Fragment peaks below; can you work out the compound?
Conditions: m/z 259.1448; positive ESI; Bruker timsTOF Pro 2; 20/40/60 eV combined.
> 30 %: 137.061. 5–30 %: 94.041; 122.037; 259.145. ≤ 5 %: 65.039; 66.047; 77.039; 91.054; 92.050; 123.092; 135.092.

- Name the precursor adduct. [M+H]+
- Best-fit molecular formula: C15H18N2O2
- Structural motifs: phenol, methoxy, aniline nitrogen, benzene ring, pyridine
- Structure, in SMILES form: COc1ccc(CN(C)c2cccc(C)n2)cc1O
